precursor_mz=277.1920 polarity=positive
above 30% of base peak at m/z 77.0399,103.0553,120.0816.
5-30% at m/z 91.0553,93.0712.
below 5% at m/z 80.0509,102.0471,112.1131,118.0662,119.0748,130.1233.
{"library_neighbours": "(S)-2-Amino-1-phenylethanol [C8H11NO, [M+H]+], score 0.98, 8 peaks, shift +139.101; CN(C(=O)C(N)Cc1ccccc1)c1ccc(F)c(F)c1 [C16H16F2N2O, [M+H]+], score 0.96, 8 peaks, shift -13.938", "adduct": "[M+H]+", "formula": "C16H24N2O2", "smiles": "c1(CC(N)C(=O)N2CC(C)OC(CC)C2)ccccc1", "instrument": "Bruker timsTOF Pro 2", "collision_energy": "60 eV", "ccs": "171.1"}
